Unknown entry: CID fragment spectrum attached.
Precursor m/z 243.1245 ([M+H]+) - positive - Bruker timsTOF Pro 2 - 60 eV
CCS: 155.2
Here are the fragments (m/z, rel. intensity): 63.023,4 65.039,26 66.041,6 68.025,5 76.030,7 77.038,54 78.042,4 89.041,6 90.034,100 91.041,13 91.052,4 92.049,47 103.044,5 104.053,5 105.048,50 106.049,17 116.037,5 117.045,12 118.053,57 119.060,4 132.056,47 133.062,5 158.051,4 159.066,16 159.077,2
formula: C13H14N4O
smiles: CCC(C)c1nc(-c2n[nH]c3ccccc23)no1
